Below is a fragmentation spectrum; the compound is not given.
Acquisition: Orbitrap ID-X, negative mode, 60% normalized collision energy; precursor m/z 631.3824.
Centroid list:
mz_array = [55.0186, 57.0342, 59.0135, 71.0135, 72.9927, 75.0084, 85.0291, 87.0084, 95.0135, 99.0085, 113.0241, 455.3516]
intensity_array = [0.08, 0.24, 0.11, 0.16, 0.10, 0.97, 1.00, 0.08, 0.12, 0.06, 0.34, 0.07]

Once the [M-H]- adduct is accounted for, M = 631.3824 + 1.0073 = 632.3897 Da.
My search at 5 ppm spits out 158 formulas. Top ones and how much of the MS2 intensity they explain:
C32H52N6O7 -0.1 ppm, 100%
C40H56O4S -0.4 ppm, 100%
C36H56O9 -4.4 ppm, 100%
Parsimony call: C36H56O9 (-4.4 ppm, RDBE 9) beats C32H52N6O7, which covers the fragments equally but needs more heteroatom kinds.
Peak-by-peak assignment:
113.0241 C5H5O3-, loss of C31H50O6; hexuronic-acid or hexose ring fragment
85.0291 C4H5O2-, loss of C32H50O7
75.0084 C2H3O3-, loss of C34H52O6
71.0135 C3H3O2-, loss of C33H52O7
57.0342 C3H5O-, loss of C33H50O8
Name: Calenduloside E; Formula: C36H56O9; SMILES: CC1(C)CCC2(C(=O)O)CCC3(C)C(=CCC4C5(C)CCC(OC6OC(C(=O)O)C(O)C(O)C6O)C(C)(C)C5CCC43C)C2C1
NP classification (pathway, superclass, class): Terpenoids > Triterpenoids
Reported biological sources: Hedera taurica, Aralia elata, Hedera helix and 11 more
